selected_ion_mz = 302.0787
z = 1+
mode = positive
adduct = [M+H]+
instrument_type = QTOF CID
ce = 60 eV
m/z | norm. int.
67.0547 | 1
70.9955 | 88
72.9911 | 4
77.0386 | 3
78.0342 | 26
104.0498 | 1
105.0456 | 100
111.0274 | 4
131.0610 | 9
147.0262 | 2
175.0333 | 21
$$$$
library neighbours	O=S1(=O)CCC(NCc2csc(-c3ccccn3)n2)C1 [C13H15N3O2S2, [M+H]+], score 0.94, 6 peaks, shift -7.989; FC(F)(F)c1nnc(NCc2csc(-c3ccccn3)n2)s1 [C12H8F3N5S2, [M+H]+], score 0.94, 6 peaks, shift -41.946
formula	C15H15N3S2
precursor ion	C15H16N3S2+
fragments	175.0333 C9H7N2S+, 111.0274 C6H7S+, 78.0342 C5H4N+
smiles	c1ccc(-c2nc(CNCCc3cccs3)cs2)nc1
